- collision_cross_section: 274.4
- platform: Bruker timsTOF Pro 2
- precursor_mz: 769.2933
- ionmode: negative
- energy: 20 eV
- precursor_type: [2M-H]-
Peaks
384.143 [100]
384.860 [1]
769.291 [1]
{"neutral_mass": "385.1501", "formula": "C19H22F3NO4", "fragments": "384.143 C19H21F3NO4-"}
